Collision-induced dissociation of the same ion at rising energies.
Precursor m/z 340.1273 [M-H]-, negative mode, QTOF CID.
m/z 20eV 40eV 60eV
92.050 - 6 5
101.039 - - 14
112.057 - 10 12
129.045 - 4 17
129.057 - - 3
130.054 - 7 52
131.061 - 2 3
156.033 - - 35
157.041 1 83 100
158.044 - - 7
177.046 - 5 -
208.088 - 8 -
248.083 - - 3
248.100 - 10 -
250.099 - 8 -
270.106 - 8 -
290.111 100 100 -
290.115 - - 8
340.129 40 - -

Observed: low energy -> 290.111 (C15H14F2N3O-) base peak; high energy -> 157.041 (C9H5N2O-) base peak.
{"formula": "C16H18F3N3O2", "smiles": "O=C(Cc1ccc2[nH]ncc2c1)N1CCC(CO)(C(F)(F)F)CC1"}
